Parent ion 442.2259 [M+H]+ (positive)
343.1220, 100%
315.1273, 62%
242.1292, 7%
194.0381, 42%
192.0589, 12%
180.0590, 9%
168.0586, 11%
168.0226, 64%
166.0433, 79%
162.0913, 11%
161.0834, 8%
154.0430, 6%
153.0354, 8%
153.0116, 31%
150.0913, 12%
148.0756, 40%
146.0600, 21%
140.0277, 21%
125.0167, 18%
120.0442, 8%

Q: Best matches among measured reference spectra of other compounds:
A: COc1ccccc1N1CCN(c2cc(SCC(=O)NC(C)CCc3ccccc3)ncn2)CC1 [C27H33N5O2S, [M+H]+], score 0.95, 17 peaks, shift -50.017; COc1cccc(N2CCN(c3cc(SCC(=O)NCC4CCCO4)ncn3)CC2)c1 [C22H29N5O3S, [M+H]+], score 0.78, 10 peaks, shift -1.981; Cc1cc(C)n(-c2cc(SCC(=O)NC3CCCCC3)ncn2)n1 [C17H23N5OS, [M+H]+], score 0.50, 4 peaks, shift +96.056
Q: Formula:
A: C23H31N5O2S
Q: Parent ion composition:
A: C23H32N5O2S+
Q: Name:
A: N-CYCLOHEXYL-2-({6-[4-(2-METHOXYPHENYL)PIPERAZIN-1-YL]PYRIMIDIN-4-YL}SULFANYL)ACETAMIDE
Q: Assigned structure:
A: COc1ccccc1N1CCN(c2cc(SCC(=O)NC3CCCCC3)ncn2)CC1
Q: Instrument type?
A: Orbitrap ID-X
Q: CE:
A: NCE 60%
